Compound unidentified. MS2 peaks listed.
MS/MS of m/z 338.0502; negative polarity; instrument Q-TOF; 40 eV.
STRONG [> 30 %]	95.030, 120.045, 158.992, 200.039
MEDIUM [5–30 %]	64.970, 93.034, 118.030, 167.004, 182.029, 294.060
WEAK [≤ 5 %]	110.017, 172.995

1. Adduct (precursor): [M-H]-
2. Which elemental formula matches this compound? C15H14FNO5S
3. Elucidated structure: COc1ccccc1CNS(=O)(=O)c1ccc(F)c(C(=O)O)c1
